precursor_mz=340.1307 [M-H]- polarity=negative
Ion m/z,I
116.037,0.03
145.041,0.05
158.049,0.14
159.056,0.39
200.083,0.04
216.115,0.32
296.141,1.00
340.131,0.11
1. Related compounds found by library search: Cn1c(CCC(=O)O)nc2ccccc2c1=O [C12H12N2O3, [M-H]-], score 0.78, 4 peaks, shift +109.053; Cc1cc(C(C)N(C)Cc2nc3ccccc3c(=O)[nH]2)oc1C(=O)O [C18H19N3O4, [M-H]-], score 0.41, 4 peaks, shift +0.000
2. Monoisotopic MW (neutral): 341.1376
3. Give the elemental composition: C18H19N3O4
4. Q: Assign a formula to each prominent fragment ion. 296.141 C17H18N3O2-; 216.115 C12H14N3O-; 159.056 C9H7N2O-; 158.049 C9H6N2O-; 145.041 C8H5N2O-
5. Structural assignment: [nH]1c(CN(Cc2ccc(C(=O)O)o2)C(C)C)nc2ccccc2c1=O
6. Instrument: Bruker timsTOF Pro 2
7. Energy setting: 20/40/60 eV combined
8. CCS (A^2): 181.1
